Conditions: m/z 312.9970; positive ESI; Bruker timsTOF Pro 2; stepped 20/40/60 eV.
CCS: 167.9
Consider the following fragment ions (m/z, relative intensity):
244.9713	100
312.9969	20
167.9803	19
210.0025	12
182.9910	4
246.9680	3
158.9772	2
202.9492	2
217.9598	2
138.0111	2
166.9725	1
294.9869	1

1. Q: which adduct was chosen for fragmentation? [M+H]+
2. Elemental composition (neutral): C13H10Cl2N2OS
3. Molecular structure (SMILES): O=C(Nc1nc(-c2cc(Cl)ccc2Cl)cs1)C1CC1
4. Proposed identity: N-[4-(2,5-dichlorophenyl)-1,3-thiazol-2-yl]cyclopropanecarboxamide
